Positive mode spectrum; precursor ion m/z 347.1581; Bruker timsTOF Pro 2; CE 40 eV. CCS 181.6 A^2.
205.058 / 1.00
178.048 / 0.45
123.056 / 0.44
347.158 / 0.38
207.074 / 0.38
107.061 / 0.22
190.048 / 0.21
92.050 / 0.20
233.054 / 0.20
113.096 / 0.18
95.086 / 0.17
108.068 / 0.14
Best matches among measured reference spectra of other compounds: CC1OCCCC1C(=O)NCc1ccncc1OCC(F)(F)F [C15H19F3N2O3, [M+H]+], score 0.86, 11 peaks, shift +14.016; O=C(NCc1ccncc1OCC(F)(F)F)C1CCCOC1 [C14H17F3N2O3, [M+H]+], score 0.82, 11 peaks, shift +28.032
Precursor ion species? [M+H]+
Candidate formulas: C16H21F3N2O3 (+1.1 ppm), C11H25ClF2N6S (-2.8 ppm), C13H22N4O7 (+5.7 ppm); 65 CHNOPSFCl formulas within 10 ppm
Best-fit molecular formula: C16H21F3N2O3
Hydrogen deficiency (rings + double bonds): 6
What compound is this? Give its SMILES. C(Oc1cnccc1CNC(=O)C1CCCOC1CC)C(F)(F)F
Which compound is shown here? 2-ethyl-N-{[3-(2,2,2-trifluoroethoxy)pyridin-4-yl]methyl}oxane-3-carboxamide
